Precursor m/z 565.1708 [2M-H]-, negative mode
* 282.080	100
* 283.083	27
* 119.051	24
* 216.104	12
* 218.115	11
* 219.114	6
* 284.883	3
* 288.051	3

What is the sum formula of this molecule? C13H17NO4S. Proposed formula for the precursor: C26H33N2O8S2-. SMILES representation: S1(=O)(=O)CCC(C(=O)NCCc2ccccc2O)C1. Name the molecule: N-[2-(2-hydroxyphenyl)ethyl]-1,1-dioxo-1lambda6-thiolane-3-carboxamide. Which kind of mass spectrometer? Bruker timsTOF Pro 2. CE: 20/40/60 eV combined. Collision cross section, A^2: 229.7.
